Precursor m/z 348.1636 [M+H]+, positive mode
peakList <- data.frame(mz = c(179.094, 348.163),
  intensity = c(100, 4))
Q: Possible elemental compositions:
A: C17H19F2N5O (+1.6 ppm), C10H22N9O3P (-5.8 ppm), C13H25ClF3N3O2 (-7.0 ppm); 50 CHNOPSFCl formulas within 10 ppm
Q: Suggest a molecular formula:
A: C17H19F2N5O
Q: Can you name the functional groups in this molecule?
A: urea, benzene ring, aryl fluoride
Q: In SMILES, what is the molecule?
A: O=C(NCCc1nnc2n1CCC2)N1CCc2c(F)cc(F)cc2C1
Q: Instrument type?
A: Bruker timsTOF Pro 2
Q: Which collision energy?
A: 20 eV
Q: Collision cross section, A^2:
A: 185.2
